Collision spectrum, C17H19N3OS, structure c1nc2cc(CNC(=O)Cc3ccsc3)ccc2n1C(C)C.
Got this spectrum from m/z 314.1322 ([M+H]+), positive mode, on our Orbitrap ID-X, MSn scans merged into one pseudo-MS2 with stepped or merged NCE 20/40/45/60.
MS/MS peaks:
(51.0229 12); (53.0385 2); (77.0384 18) [C6H5+]; (78.0337 2); (95.0490 14); (96.0442 3)
(104.0493 22); (105.0446 6); (119.0602 6) [C7H7N2+]; (131.0602 100) [C8H7N2+]; (132.0680 3) [C8H8N2+]; (173.1073 7) [C11H13N2+]
(174.0661 4) [C9H8N3O+]; (272.0854 9) [C14H14N3OS+]; (314.1320 59) [C17H20N3OS+]
